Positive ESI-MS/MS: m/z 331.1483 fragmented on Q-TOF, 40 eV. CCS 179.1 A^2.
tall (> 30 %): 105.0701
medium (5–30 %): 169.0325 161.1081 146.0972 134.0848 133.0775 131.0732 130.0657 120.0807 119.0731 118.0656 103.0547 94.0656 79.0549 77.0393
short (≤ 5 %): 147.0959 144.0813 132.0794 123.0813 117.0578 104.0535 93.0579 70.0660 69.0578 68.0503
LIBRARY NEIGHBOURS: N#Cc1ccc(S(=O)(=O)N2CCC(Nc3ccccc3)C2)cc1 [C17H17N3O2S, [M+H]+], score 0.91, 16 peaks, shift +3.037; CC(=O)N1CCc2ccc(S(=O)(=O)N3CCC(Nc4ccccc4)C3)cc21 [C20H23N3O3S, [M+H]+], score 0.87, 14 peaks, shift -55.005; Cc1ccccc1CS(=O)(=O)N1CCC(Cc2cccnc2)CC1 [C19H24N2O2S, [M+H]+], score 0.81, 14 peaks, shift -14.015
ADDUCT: [M+H]+
CANDIDATE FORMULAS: C16H16F2N6 (+1.7 ppm), C18H22N2O2S (+2.5 ppm), C15H21ClF2N4 (-3.8 ppm), C13H22F4N2OS (+6.4 ppm), C18H19FN2O3 (+9.2 ppm); 60 CHNOPSFCl formulas within 10 ppm
FORMULA: C18H22N2O2S
FRAGMENTS: 119.0731 C8H9N+, 118.0656 C8H8N+, 105.0701 C8H9+
DIAGNOSTIC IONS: 77.0393 = phenyl
SMILES: Cc1ccc(S(=O)(=O)N2CCC(Nc3ccccc3)C2)cc1C
